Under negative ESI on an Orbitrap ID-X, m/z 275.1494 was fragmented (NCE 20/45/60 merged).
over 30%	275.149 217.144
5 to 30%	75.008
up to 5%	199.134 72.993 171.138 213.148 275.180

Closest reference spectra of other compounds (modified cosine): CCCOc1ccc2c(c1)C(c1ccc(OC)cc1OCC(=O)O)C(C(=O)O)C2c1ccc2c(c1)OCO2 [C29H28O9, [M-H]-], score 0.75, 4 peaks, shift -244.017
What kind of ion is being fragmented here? [M-H]-
Formula: C13H24O6
Main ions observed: 217.144 C11H21O4-, 199.134 C11H19O3-, 75.008 C2H3O3-
Functional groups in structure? carboxylic acid, long alkyl chain
Write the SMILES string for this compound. O=C(O)COCCCCCCCCCOCC(=O)O
